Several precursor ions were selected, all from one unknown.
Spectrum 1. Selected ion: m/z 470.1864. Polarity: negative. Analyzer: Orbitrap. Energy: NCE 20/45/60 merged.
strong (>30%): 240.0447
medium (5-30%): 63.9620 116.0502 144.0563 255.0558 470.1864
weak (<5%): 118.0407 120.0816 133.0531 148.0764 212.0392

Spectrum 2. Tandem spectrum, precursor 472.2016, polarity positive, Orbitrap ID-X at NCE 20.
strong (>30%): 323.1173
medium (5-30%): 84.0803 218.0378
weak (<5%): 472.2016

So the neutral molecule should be 471.1937 from 470.1864 as [M-H]-, 471.1943 from 472.2016 as [M+H]+.
Formula	C23H29N5O4S
Fragments	from the [M+H]+ precursor, 323.1173 C14H19N4O3S+, 84.0803 C5H10N+
Smiles	CCc1ccccc1NC(=O)C1CCCCN1S(=O)(=O)c1ccc2c(c1)nnn2CCOC
